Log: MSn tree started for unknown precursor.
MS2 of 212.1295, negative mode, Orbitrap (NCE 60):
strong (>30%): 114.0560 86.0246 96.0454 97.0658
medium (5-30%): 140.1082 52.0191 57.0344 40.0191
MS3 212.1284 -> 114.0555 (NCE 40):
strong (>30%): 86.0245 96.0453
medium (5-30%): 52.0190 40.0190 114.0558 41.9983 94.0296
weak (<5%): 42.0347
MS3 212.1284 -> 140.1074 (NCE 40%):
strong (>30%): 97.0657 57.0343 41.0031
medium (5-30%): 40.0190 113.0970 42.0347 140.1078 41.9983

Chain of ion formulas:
C11H18NO3- -(C6H10O)-> C5H8NO2-
C11H18NO3- -(C3H4O2)-> C8H14NO-
Which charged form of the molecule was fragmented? [M-H]-
Determine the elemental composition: C11H19NO3
Connectivity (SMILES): CC(C)(C)CC(=O)NC1(C(=O)O)CCC1
